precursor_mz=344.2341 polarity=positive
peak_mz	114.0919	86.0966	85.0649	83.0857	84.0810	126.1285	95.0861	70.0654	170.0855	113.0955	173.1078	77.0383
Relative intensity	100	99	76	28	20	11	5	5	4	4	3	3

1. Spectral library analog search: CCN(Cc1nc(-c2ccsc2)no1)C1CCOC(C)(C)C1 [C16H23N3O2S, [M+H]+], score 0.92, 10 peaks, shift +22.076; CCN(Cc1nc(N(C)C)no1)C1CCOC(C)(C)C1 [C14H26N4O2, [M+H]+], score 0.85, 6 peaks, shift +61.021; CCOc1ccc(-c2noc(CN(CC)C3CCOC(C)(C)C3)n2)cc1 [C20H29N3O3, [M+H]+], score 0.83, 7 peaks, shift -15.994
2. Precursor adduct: [M+H]+
3. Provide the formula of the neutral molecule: C20H29N3O2
4. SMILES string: CCc1ccc(-c2noc(CN(CC)C3CCOC(C)(C)C3)n2)cc1
5. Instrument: Bruker timsTOF Pro 2
6. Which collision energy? 60 eV
7. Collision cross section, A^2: 194.2
